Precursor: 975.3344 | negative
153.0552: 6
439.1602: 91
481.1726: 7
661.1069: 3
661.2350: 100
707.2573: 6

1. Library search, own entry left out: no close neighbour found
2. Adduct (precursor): [M+HCOO]-
3. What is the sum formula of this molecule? C42H58O23
4. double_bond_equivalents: 14
5. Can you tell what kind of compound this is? Organic oxygen compounds / Organooxygen compounds
6. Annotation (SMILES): CC(=O)OCC1OC(OC(CC(=O)OCc2ccc(OC3OC(CO)C(O)C(O)C3O)cc2)(CC(C)C)C(=O)OCc2ccc(OC3OC(CO)C(O)C(O)C3O)cc2)C(O)C(O)C1O
7. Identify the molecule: Gymnoside III
8. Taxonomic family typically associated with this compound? Orchidaceae
9. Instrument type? Orbitrap ID-X
10. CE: 15% (normalized)
